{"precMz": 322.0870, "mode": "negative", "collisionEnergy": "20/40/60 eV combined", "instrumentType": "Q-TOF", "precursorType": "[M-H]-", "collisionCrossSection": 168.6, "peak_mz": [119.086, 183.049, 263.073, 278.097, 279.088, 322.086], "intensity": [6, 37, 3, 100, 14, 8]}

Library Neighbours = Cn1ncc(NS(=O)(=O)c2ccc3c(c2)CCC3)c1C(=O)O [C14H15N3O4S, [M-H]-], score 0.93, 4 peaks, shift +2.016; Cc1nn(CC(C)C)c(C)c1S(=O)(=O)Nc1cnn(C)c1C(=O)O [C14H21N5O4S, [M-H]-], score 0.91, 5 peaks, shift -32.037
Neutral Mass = 323.0940
Formula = C14H17N3O4S
Fragments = 278.097 C13H16N3O2S-; 183.049 C9H11O2S-; 119.086 C9H11-
Neutral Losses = CO2 (carbon dioxide) to 278.097
Groups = carboxylic acid; sulfonamide; benzene ring; pyrazole
Smiles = CC(C)c1cccc(S(=O)(=O)Nc2cnn(C)c2C(=O)O)c1
Name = 1-methyl-4-[3-(propan-2-yl)benzenesulfonamido]-1H-pyrazole-5-carboxylic acid
